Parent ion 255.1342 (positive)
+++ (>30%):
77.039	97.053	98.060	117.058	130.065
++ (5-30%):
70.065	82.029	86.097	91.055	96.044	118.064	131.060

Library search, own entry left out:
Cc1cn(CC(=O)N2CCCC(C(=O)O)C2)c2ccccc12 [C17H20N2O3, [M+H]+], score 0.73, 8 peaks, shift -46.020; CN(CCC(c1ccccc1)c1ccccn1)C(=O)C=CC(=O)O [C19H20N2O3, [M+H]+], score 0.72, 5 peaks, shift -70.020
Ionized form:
[M+H]+
Based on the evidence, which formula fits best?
C12H18N2O4
Annotate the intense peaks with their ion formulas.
98.060 C5H8NO+; 97.053 C5H7NO+; 86.097 C5H12N+; 82.029 C4H4NO+; 77.039 C6H5+
What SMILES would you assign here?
O=C(O)C(NC(=O)c1oc(C)nc1C)C(C)(C)C
Compound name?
2-[(2,4-dimethyl-1,3-oxazol-5-yl)formamido]-3,3-dimethylbutanoic acid
Which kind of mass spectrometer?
Bruker timsTOF Pro 2
Which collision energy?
60 eV
Collision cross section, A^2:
165.6
